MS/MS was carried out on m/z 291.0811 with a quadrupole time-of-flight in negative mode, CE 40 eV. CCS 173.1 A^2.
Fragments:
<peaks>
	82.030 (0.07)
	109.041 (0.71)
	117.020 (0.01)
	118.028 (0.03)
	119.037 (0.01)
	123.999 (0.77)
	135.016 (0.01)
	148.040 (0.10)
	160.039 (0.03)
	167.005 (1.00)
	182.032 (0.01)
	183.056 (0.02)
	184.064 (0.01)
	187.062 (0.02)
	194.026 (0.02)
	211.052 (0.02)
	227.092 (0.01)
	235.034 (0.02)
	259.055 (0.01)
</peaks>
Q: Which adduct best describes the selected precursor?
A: [M-H]-
Q: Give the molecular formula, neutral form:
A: C14H16N2O3S
Q: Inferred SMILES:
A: n1oc(C)c(CNC(=O)c2ccc(S(C)=O)cc2)c1C
